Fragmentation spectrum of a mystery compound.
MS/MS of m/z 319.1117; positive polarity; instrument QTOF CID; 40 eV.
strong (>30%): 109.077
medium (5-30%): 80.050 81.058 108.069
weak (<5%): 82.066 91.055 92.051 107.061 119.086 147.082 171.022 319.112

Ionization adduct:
[M+H]+
Neutral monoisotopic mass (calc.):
318.1038
Proposed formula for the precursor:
C16H19N2O3S+
Annotated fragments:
109.077 C6H9N2+, 108.069 C6H8N2+, 80.050 C5H6N+
Note: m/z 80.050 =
C5H6N+
The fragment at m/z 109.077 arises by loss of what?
C10H10O3S
Indicative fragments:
91.055 = benzyl/tropylium
What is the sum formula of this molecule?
C16H18N2O3S
Compute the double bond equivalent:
9
Does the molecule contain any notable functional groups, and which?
aniline nitrogen, sulfonamide, benzene ring, pyridine
Report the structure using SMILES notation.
c1ccc2c(c1S(=O)(=O)Nc1cncc(C)c1)OC(C)(C)C2
